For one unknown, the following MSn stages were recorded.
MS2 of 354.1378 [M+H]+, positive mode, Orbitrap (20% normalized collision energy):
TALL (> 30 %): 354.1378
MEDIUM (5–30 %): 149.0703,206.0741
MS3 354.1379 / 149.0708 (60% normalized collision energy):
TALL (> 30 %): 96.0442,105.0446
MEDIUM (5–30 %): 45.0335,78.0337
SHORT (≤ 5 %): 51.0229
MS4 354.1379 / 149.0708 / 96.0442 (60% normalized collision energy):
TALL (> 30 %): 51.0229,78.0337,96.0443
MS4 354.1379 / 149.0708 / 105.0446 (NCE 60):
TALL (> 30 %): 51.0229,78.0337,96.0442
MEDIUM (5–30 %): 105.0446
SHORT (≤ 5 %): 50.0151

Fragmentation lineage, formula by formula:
C18H20N5OS+, minus C10H11N3S gives C8H9N2O+, minus C3H3N gives C5H6NO+
C18H20N5OS+, minus C10H11N3S gives C8H9N2O+, minus C2H4O gives C6H5N2+
MolecularFormula: C18H19N5OS. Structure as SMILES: CCc1cc2c(N3CCN(C(=O)c4ccccn4)CC3)ncnc2s1.
